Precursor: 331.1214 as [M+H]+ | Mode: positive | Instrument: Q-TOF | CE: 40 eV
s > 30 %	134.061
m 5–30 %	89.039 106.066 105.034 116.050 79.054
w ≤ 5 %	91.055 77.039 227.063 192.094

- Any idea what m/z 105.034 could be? C7H5O+
- Which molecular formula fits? C18H19ClN2O2
- What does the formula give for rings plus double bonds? 10
- Identity: 1-{4-[2-(2-chlorophenyl)morpholine-4-carbonyl]phenyl}methanamine
- Give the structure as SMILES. O=C(c1ccc(CN)cc1)N1CCOC(c2ccccc2Cl)C1
